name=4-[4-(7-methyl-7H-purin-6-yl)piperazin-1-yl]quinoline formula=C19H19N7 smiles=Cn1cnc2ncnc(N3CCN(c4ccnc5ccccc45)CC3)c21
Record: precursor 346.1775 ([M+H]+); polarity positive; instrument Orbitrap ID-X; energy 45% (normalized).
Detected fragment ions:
[202.1088, 100] "C10H12N5+"
[171.0917, 19] "C11H11N2+"
[346.1776, 11] "C19H20N7+"
[176.0932, 8] "C8H10N5+"
[143.0729, 4]
